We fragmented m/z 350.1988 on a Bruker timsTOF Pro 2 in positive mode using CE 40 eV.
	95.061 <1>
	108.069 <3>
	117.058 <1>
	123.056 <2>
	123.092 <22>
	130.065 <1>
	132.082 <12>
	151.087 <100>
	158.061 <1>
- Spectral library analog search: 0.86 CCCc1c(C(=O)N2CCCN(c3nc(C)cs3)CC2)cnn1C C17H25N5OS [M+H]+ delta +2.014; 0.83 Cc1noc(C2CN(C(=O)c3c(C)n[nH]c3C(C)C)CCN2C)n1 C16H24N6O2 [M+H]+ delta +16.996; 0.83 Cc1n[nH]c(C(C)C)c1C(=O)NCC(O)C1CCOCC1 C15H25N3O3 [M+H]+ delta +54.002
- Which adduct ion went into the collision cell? [M+H]+
- Formula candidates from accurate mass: C20H23N5O (+3.6 ppm), C20H31NS2 (+5.0 ppm), C17H27N5OS (-6.0 ppm), C17H33ClNO2P (-6.4 ppm); 27 CHNOPSFCl formulas within 10 ppm
- Which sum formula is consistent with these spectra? C20H23N5O
- Any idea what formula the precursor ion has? C20H24N5O+
- Note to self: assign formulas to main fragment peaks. 151.087 C8H11N2O+; 132.082 C9H10N+; 123.092 C7H11N2+
- Annotation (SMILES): CCc1cc(CC(=O)N2CC(n3cccn3)Cc3ccccc32)n(C)n1
